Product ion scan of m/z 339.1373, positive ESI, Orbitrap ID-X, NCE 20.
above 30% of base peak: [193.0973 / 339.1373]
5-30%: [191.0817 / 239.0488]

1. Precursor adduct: [M+H]+
2. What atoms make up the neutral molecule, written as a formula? C16H22N2O4S
3. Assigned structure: CN1CCOc2ccc(NS(=O)(=O)C3CCCCC3)cc2C1=O
